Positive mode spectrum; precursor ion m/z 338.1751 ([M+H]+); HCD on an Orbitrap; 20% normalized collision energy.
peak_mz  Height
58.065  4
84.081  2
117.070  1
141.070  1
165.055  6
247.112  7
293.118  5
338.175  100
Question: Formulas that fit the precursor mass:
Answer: C21H23NO3 (+0.1 ppm), C11H21F2N7O3 (+1.3 ppm), C14H29ClN3O2P (-2.3 ppm), C18H24FNO4 (-3.3 ppm), C14H20FN7O2 (+4.7 ppm); 19 CHNOPSFCl formulas within 5 ppm
Question: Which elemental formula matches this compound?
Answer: C21H23NO3
Question: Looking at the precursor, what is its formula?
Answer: C21H24NO3+
Question: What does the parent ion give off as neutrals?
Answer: C2H7N (dimethylamine or ethylamine) to 293.118
Question: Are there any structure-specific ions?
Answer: 58.065 = dimethyliminium
Question: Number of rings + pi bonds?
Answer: 11
Question: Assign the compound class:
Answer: Benzoxepines / Dibenzoxepines
Question: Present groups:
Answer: carboxylic acid; tertiary amine; benzene ring
Question: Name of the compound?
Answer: Olopatadine
Question: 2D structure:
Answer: CN(C)CCC=C1c2ccccc2COc2ccc(CC(=O)O)cc21
